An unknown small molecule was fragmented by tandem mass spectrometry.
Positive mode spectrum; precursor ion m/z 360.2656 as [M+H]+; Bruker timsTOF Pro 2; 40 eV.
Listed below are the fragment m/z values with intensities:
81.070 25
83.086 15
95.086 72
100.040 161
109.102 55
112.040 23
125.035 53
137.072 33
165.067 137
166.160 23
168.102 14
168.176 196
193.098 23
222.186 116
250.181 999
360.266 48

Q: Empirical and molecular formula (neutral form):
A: C21H33N3O2
Q: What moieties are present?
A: amide
Q: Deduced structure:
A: c1(CCC(=O)N2CCCC3(CCCCC3)CC2)nc(C2CCCC2)no1
